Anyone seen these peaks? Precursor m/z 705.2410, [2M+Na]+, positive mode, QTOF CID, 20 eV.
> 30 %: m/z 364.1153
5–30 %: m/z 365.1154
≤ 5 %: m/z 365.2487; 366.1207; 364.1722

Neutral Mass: 341.1263
Formula: C19H19NO5
